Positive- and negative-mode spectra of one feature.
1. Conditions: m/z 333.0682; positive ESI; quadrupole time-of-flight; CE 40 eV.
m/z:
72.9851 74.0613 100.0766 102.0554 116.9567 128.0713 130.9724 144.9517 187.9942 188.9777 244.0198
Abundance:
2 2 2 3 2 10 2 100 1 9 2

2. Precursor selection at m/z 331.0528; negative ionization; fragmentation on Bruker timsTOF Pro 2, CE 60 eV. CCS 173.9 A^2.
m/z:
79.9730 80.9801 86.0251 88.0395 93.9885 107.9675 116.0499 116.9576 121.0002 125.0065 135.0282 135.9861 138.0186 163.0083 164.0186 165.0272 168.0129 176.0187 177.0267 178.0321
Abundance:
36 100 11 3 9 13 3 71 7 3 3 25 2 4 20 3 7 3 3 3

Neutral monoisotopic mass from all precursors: 332.0609 from 333.0682 as [M+H]+; 332.0601 from 331.0528 as [M-H]-.
{"formula": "C13H17ClN2O4S", "fragments": "from the [M-H]- precursor, 164.0186 C8H6NOS-; 135.9861 C6H2NOS-; 116.9576 C4H2ClS-; 80.9801 C4HS-; 79.9730 C4S-", "smiles": "CN(CC(=O)O)CC1CN(C(=O)c2ccc(Cl)s2)CCO1"}
